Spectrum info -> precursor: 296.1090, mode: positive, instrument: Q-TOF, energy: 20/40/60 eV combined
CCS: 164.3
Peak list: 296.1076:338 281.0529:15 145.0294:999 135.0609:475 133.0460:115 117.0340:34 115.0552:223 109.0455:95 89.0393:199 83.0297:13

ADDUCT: [M+H-H2O]+
FORMULA: C18H16FNO3
SMILES: O=C(NCC(CO)c1ccc(F)cc1)c1coc2ccccc12
